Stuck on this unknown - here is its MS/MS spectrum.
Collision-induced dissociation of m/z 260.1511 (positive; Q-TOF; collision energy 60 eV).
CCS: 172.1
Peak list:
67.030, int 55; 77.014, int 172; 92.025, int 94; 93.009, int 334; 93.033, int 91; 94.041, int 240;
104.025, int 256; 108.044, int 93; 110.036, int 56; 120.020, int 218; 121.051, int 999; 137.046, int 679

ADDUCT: [M+H]+
NEUTRAL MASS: 259.1433
FORMULA: C13H17N5O
RDBE: 8
GROUPS: aniline nitrogen
SMILES: CCNc1cnc(-c2noc(CC3(C)CC3)n2)cn1
